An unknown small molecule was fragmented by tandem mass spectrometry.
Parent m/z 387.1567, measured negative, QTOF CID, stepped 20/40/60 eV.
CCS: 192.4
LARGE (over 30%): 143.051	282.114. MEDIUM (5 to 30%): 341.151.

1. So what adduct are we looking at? [M+HCOO]-
2. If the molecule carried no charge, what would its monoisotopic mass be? 342.1580
3. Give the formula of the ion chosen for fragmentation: C20H23N2O6-
4. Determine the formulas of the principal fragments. 341.151 C19H21N2O4-; 282.114 C17H16NO3-; 143.051 C10H7O-
5. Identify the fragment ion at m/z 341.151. C19H21N2O4-
6. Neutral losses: CH2O2 (formic acid from the adduct) to 341.151
7. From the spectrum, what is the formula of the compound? C19H22N2O4
8. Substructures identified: amide, alcohol, benzene ring, piperidine
9. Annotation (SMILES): NC(=O)CC1(O)CCCN(C(=O)COc2ccc3ccccc3c2)C1
